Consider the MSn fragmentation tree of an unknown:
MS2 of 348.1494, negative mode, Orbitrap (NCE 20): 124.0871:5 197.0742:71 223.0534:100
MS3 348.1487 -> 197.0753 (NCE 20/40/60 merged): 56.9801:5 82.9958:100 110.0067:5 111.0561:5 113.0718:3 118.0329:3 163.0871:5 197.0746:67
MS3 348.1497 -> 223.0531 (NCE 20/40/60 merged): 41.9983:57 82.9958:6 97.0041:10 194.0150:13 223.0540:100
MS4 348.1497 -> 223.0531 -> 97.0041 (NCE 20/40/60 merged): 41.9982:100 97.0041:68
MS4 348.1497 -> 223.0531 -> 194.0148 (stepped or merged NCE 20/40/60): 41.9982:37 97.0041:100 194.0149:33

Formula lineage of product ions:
C16H22N5O2S- -(C7H9N3O)-> C9H13N2OS-
- What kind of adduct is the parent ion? [M-H]-
- Formula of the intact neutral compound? C16H23N5O2S
- 2D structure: CCCn1nccc1NC(=O)NC(CC)C(=O)NCc1cccs1
